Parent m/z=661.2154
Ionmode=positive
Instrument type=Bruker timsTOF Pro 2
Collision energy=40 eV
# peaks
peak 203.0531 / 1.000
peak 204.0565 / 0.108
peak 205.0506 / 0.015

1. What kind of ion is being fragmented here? [2M+H]+
2. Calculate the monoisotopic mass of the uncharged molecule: 330.1038
3. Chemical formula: C17H18N2O3S
4. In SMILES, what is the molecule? COc1ccc(-c2ccc(CNC(=O)C3CCC(=O)N3)s2)cc1
5. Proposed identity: (2R)-N-{[5-(4-methoxyphenyl)thiophen-2-yl]methyl}-5-oxopyrrolidine-2-carboxamide
